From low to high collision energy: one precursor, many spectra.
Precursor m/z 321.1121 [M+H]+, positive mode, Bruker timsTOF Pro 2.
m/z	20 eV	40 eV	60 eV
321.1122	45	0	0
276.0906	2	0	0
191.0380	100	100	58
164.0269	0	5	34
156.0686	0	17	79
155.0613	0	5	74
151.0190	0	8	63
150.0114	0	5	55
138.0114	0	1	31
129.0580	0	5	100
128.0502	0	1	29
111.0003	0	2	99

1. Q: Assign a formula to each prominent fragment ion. 191.0380 C10H8ClN2+; 156.0686 C10H8N2+; 155.0613 C10H7N2+; 128.0502 C9H6N+; 111.0003 C6H4Cl+
2. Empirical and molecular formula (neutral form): C15H17ClN4O2
3. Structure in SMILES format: NC(=O)C1CN(Cc2ccn(-c3ccc(Cl)cc3)n2)CCO1
